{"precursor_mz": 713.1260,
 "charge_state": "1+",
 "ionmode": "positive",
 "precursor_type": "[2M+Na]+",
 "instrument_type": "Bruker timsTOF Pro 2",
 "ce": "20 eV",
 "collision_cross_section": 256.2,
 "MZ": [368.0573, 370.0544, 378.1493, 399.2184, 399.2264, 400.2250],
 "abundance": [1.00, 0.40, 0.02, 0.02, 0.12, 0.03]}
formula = C17H13ClFN3O2
